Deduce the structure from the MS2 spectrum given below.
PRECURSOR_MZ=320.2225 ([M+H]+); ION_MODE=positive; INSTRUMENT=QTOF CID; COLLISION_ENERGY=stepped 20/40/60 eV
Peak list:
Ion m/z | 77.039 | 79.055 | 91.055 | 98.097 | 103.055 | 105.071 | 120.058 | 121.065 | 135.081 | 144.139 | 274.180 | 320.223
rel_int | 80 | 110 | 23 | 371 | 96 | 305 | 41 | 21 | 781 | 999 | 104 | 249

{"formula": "C19H29NO3", "smiles": "CCOCC1CCCCN1C(=O)CC(C)c1ccccc1OC"}
